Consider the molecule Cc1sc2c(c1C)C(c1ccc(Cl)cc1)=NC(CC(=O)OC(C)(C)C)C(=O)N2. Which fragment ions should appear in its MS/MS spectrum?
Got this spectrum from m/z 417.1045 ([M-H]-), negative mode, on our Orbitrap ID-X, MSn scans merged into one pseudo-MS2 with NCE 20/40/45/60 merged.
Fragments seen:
# +++ (30-100%)
68.0140; 417.1044; 274.0098; 283.0641; 275.0175
# ++ (5-30%)
142.0866; 242.0377; 241.0298; 41.0031; 317.0515; 57.0345; 258.9863; 246.9989; 240.0221; 41.9981; 214.0429; 343.0299; 205.0432
# + (0-5%)
248.0067; 70.0294
